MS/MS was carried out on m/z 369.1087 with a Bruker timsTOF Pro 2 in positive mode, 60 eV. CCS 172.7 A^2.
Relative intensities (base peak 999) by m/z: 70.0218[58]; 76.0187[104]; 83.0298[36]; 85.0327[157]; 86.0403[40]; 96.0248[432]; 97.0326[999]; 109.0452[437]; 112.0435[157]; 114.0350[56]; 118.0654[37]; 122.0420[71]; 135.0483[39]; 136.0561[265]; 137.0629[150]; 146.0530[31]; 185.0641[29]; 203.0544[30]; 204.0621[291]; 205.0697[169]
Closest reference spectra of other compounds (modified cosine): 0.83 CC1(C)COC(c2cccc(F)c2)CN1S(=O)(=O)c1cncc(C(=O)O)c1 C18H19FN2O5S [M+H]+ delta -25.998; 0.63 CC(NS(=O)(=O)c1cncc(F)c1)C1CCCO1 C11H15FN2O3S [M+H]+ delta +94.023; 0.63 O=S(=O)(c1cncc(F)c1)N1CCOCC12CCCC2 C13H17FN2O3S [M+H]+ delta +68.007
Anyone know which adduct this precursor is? [M+H]+
Formulas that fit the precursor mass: C17H18F2N2O3S (+2.2 ppm), C18H25O2PS2 (-5.3 ppm), C14H19ClF6O2 (+9.9 ppm); 139 CHNOPSFCl formulas within 10 ppm
Neutral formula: C17H18F2N2O3S
What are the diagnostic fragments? 109.0452 = fluorobenzyl
Candidate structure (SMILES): CC1(C)COC(c2cccc(F)c2)CN1S(=O)(=O)c1cncc(F)c1
